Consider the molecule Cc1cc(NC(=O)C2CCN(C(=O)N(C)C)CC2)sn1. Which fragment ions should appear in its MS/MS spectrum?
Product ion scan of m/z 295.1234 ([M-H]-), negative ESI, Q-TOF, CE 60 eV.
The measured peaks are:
Abundant [over 30%]: 71.9918 / 113.0175. Less abundant [5 to 30%]: 79.0311 / 81.9757. Low abundance [up to 5%]: 80.0495 / 81.0447 / 83.0517 / 108.0461 / 112.0109 / 151.0882 / 222.0702.
Ion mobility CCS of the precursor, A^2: 177.1
